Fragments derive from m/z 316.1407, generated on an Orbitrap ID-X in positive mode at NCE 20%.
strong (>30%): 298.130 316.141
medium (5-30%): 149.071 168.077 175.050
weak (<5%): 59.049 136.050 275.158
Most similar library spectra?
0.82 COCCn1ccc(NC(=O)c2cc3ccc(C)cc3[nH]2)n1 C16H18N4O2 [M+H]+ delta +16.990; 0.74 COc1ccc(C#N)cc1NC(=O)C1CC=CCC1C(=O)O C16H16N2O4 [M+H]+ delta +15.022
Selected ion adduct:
[M+H]+
Which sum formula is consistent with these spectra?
C15H17N5O3
Fragment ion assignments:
298.130 C15H16N5O2+, 175.050 C9H7N2O2+, 149.071 C8H9N2O+
List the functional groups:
amide; methoxy; benzene ring; imidazole; pyrazole
Any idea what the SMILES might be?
COCCn1ccc(NC(=O)c2ccc3c(c2)[nH]c(=O)n3C)n1
